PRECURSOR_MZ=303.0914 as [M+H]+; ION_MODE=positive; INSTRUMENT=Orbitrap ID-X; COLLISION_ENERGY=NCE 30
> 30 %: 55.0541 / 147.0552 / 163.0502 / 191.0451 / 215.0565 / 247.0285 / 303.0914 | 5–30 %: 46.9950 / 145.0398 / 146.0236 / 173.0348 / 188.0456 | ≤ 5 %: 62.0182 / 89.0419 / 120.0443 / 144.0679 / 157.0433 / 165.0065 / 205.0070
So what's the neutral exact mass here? 302.0837. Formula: C14H14N4O2S. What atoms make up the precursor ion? C14H15N4O2S+. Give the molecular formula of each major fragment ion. 247.0285 C10H7N4O2S+; 215.0565 C10H7N4O2+; 55.0541 C4H7+. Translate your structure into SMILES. CCCCSc1nc(=O)c2nc3ccccc3c(=O)n2[nH]1.
